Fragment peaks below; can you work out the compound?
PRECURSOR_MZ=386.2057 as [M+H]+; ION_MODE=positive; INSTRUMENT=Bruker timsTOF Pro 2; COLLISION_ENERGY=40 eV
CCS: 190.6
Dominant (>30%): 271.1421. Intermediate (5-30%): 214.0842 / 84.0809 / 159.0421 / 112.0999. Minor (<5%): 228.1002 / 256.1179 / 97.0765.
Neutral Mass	385.1977
Precursor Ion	C19H27F3N3O2+
Fragments	271.1421 C14H18F3N2+; 214.0842 C11H11F3N+; 159.0421 C8H6F3+; 112.0999 C6H12N2+; 84.0809 C5H10N+
Formula	C19H26F3N3O2
Rdbe	7
Groups	amide; tertiary amine; benzene ring; piperazine; morpholine; trifluoromethyl
Smiles	O=C(C(C)N1CCN(Cc2cccc(C(F)(F)F)c2)CC1)N1CCOCC1
